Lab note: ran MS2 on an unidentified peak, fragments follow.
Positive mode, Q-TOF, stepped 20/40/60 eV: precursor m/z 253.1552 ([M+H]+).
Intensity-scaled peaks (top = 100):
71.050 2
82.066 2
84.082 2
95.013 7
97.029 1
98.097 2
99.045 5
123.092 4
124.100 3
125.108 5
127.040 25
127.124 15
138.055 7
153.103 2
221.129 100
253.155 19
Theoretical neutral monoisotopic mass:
252.1474
Composition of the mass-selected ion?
C13H21N2O3+
Main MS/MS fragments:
221.129 C12H17N2O2+, 138.055 C7H8NO2+, 127.124 C7H15N2+, 127.040 C6H7O3+, 125.108 C7H13N2+, 123.092 C7H11N2+, 99.045 C5H7O2+, 95.013 C5H3O2+
State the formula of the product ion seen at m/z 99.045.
C5H7O2+
What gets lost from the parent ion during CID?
CH4O (methanol) to 221.129
Formula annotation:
C13H20N2O3
rdbe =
5
Which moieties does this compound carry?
ester, amide, methoxy, tertiary amine, piperazine
Proposed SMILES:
COC(=O)C1CC1C(=O)N1CCN(C2CC2)CC1
